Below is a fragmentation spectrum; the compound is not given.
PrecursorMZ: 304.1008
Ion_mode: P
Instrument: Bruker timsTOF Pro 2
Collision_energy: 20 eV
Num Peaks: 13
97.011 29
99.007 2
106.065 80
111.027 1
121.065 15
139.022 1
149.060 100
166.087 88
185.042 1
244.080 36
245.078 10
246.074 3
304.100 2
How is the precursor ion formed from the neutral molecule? [M+H]+
Monoisotopic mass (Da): 303.0929
The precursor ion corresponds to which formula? C16H18NO3S+
Which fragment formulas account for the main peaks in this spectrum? 244.080 C14H14NOS+, 166.087 C9H12NO2+, 149.060 C9H9O2+, 121.065 C8H9O+, 106.065 C7H8N+, 97.011 C5H5S+
Composition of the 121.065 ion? C8H9O+
Neutral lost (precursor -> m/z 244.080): C2H4O2
Neutral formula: C16H17NO3S
What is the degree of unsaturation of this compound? 9
Functional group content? ester, amide, methoxy, benzene ring, thiophene
Give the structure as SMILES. COC(=O)C(NC(=O)CCc1cccs1)c1ccccc1
